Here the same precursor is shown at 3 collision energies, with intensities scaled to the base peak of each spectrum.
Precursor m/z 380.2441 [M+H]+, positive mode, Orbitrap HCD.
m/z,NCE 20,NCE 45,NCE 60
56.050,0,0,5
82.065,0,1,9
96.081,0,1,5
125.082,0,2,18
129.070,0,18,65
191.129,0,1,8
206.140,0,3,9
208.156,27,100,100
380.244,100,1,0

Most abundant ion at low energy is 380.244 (C22H30N5O+); at high energy it is 208.156 (C10H18N5+).
Exercise: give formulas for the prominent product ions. 208.156 C10H18N5+; 129.070 C10H9+; 125.082 C5H9N4+
Molecular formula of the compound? C22H29N5O
What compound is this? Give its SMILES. O=C(CC1CCc2ccccc2C1)N1CCC(c2nnc3n2CCNC3)CC1
